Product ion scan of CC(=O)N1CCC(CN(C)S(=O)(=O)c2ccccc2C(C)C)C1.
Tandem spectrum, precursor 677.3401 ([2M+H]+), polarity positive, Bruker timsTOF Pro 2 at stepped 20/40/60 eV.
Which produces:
# +++ (>30%)
339.1739
# ++ (5-30%)
297.1632
# + (<5%)
84.0808
CCS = 255.2
